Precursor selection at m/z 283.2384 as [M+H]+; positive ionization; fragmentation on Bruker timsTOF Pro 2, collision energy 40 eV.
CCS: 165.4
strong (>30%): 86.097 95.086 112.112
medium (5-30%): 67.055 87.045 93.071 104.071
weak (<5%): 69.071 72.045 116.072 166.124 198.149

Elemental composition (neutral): C16H30N2O2. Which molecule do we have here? 3-methoxy-N-{[1-(piperidin-1-yl)cyclohexyl]methyl}propanamide. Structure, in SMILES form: COCCC(=O)NCC1(N2CCCCC2)CCCCC1.
